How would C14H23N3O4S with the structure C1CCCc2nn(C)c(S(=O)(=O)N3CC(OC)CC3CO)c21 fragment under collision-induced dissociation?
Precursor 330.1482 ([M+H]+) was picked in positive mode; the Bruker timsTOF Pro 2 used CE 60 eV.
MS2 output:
Dominant (over 30%): 93.045 [C5H5N2+] 94.065 [C6H8N+] 95.063 107.061 [C6H7N2+] 108.068 [C6H8N2+] 121.076 [C7H9N2+] 135.092 [C8H11N2+] 137.108 [C8H13N2+]
